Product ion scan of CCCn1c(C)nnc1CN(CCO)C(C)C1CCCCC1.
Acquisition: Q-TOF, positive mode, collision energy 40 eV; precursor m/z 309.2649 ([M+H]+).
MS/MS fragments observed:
++ [5-30%]	84.0562 [C3H6N3+]
+++ [above 30% of base peak]	69.0705 [C5H9+] 74.0607 [C3H8NO+] 102.0918 [C5H12NO+] 111.1172 [C8H15+] 126.1032 [C6H12N3+] 184.1700 [C11H22NO+]
CCS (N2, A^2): 178.5
